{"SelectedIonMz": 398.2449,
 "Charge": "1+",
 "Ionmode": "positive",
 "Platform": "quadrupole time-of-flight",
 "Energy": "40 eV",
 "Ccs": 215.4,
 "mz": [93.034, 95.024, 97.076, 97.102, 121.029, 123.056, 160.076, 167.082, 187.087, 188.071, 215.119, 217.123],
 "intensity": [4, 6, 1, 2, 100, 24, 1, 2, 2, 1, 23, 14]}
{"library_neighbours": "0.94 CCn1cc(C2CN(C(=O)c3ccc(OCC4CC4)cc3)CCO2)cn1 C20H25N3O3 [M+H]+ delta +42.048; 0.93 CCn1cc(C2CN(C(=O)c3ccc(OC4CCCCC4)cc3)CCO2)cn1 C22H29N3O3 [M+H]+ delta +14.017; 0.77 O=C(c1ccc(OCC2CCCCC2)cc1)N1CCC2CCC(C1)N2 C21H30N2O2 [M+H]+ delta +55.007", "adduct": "[M+H]+", "candidate_formulas": "C22H36ClNO3 (-1.9 ppm), C23H31N3O3 (+2.7 ppm), C15H35N5O5S (+4.4 ppm); 50 CHNOPSFCl formulas within 10 ppm", "formula": "C23H31N3O3", "smiles": "CCn1cc(C2CN(C(=O)c3ccc(OCC4CCCCC4)cc3)CCO2)cn1"}
